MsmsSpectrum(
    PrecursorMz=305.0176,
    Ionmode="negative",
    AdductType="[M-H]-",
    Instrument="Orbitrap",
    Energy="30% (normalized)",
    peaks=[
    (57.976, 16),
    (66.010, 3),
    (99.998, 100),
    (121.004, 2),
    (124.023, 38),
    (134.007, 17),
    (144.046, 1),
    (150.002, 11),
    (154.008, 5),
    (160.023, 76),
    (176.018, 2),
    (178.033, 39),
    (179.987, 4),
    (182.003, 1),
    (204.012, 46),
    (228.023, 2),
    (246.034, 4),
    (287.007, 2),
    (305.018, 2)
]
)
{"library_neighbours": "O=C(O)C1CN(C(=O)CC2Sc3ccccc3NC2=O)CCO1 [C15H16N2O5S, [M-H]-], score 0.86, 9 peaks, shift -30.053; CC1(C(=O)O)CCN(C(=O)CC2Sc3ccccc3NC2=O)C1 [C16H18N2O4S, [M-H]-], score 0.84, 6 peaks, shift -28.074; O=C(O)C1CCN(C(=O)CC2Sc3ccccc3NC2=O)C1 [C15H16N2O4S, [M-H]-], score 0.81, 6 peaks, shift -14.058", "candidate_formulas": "C18H8FO2P (+0.9 ppm), C12H10N4O2S2 (+1.2 ppm), C9H6ClF3N6O (+1.7 ppm), C9H14ClF3N2S2 (+3.2 ppm); 46 CHNOPSFCl formulas within 5 ppm", "formula": "C12H10N4O2S2", "fragments": "204.012 C10H6NO2S-, 160.023 C9H6NS-, 99.998 C2H2N3S-", "rdbe": "10", "smiles": "O=C(CC1Sc2ccccc2NC1=O)Nc1nncs1"}
